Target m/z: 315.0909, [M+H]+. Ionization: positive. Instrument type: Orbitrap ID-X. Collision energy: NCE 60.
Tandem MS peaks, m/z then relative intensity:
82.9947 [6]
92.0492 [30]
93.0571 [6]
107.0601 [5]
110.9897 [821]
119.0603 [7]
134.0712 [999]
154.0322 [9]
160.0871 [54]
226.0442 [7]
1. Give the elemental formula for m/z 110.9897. C5H3OS+
2. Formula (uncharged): C15H14N4O2S
3. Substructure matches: amide, benzene ring, thiophene, imidazole
4. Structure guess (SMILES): CC(NC(=O)c1ccsc1)C(=O)Nc1nc2ccccc2[nH]1
5. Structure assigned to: N-(1H-1,3-BENZODIAZOL-2-YL)-2-[(THIOPHEN-3-YL)FORMAMIDO]PROPANAMIDE
